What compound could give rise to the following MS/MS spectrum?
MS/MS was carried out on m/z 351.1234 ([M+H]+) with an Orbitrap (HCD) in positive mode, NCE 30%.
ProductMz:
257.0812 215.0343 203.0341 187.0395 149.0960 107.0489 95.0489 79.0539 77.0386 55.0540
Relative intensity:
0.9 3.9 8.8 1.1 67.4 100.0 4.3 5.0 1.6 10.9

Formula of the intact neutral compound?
C21H18O5
Compound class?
Phenylpropanoids and polyketides > Coumarins and derivatives > Furanocoumarins
Predicted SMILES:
o1ccc2c(OCCCCOc3ccccc3)c3ccc(=O)oc3cc12
Known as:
5-(4-Phenoxybutoxy)psoralen
